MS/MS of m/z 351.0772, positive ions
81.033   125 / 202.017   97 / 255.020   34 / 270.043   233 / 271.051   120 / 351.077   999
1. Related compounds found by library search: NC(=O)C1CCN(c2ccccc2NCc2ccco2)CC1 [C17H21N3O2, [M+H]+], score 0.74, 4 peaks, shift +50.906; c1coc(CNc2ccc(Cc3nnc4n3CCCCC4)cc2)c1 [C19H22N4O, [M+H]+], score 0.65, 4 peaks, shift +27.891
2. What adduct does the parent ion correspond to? [M+Na]+
3. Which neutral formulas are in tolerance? C15H18F2N2S2 (+0.1 ppm), C17H16N2O3S (-0.6 ppm), C9H18ClFN6O2S (-1.4 ppm), C12H17ClN6OS (+2.0 ppm), C10H19ClFN4O3P (+3.8 ppm); 40 CHNOPSFCl formulas within 5 ppm
4. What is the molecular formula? C17H16N2O3S
5. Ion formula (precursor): C17H16N2NaO3S+
6. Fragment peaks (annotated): 271.051 C12H12N2NaO2S+; 270.043 C12H11N2NaO2S+; 255.020 C11H8N2NaO2S+; 202.017 C8H7N2NaOS+; 81.033 C5H5O+
7. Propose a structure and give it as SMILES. COc1cccc2sc(N(Cc3ccco3)C(=O)C3CC3)nc12
8. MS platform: Orbitrap ID-X, MSn scans merged into one pseudo-MS2
9. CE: NCE 20/30/40/60 merged
